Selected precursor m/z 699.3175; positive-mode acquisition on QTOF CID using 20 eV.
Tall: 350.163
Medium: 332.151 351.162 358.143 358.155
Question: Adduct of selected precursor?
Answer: [2M+H]+
Question: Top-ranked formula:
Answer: C19H19N5O2
Question: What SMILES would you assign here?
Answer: N#CCC1(CN2C(=O)CCc3cc(NC(=O)c4cn[nH]c4)ccc32)CC1
